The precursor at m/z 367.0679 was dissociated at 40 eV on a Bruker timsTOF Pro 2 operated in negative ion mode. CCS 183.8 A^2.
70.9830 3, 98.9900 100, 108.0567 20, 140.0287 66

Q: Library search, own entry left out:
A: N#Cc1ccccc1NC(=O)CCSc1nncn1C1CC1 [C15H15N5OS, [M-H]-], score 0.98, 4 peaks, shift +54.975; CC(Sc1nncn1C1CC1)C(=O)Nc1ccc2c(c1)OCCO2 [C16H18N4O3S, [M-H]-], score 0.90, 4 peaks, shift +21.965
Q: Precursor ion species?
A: [M-H]-
Q: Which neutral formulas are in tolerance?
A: C15H14F2N4O3S (-0.8 ppm), C16H18FN2O3PS (-2.2 ppm), C17H15ClF2N2O3 (+3.4 ppm), C8H19Cl2FN6O5 (-7.1 ppm), C16H21N2O2PS2 (-8.2 ppm); 160 CHNOPSFCl formulas within 10 ppm
Q: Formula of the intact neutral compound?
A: C15H14F2N4O3S
Q: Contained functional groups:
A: amide, imide, thioether, benzene ring
Q: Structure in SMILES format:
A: C1CC1n1cnnc1SCC(=O)NC(=O)c1ccc(OC(F)F)cc1
